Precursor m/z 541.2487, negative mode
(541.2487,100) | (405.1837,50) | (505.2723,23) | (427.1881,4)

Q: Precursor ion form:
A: [M+Cl]-
Q: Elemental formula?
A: C27H42N2O5S
Q: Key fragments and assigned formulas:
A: 505.2723 C27H41N2O5S-
Q: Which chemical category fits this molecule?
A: Macrolides and analogues / Epothilones and analogues
Q: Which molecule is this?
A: Ixabepilone
Q: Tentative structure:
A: CC(=Cc1csc(C)n1)C1CC2OC2(C)CCCC(C)C(O)C(C)C(=O)C(C)(C)C(O)CC(=O)N1
Q: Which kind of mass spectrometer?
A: Orbitrap ID-X
Q: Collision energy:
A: 20% (normalized)
